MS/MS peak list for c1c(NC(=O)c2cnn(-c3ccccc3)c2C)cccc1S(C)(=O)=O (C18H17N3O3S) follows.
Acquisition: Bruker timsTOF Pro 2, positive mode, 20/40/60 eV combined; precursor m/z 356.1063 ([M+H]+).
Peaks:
185.071 / 1.00; 356.107 / 0.91; 159.092 / 0.09; 118.065 / 0.08; 130.065 / 0.06
116.050 / 0.04; 77.039 / 0.04; 157.076 / 0.03; 156.069 / 0.02; 133.077 / 0.02
Ion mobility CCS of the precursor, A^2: 177.1
